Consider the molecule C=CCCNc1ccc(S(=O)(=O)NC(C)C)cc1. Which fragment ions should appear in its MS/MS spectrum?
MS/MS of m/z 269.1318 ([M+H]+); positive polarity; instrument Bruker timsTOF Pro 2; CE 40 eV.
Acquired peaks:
77.0390 ... 2
92.0500 ... 14
93.0575 ... 5
94.0419 ... 3
104.0499 ... 12
105.0578 ... 57
108.0449 ... 13
121.0766 ... 2
122.0604 ... 15
132.0806 ... 2
156.0117 ... 4
185.0381 ... 100
227.0853 ... 18
